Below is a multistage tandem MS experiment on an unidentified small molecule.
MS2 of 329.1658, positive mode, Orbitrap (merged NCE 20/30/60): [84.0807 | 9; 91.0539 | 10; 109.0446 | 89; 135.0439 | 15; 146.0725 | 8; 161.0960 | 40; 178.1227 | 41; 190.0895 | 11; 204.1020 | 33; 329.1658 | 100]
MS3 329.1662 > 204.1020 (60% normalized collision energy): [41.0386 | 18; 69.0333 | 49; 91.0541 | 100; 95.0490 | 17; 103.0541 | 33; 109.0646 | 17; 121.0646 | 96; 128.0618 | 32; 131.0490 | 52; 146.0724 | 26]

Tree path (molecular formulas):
C19H22FN2O2+ -(C7H8FN)-> C12H14NO2+
{"adduct": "[M+H]+", "formula": "C19H21FN2O2", "smiles": "COc1ccc(C2CCN(C(=O)NCc3ccc(F)cc3)C2)cc1", "name": "N-[(4-fluorophenyl)methyl]-3-(4-methoxyphenyl)pyrrolidine-1-carboxamide"}
